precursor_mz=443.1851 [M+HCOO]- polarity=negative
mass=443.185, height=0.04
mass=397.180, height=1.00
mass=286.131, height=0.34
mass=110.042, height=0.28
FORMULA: C20H23FN6O2
FRAGMENTS: 397.180 C20H22FN6O2-; 286.131 C14H16N5O2-; 110.042 C6H5FN-
SMILES: c1(-c2cc(CN3CCC(NC(=O)Nc4ccc(F)cc4)C3)on2)cnn(C)c1C
INSTRUMENT: Bruker timsTOF Pro 2
COLLISION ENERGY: 20 eV
CCS: 204.9
